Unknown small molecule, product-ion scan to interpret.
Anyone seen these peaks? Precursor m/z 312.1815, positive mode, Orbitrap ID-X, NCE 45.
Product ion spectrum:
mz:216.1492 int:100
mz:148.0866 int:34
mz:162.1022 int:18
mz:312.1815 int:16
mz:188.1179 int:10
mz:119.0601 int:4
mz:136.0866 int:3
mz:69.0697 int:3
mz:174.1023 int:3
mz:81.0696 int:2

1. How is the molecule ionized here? [M+H]+
2. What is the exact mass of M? 311.1746
3. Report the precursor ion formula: C17H22N5O+
4. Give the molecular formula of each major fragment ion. 216.1492 C13H18N3+, 188.1179 C11H14N3+, 162.1022 C9H12N3+, 148.0866 C8H10N3+, 119.0601 C7H7N2+
5. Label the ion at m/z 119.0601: C7H7N2+
6. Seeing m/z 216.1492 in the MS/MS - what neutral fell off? C4H4N2O
7. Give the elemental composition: C17H21N5O
8. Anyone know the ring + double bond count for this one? 10
9. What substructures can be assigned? aniline nitrogen; piperidine; pyrimidine
10. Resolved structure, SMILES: C(Oc1cnccn1)C1CCN(c2ccnc(C3CC3)n2)CC1
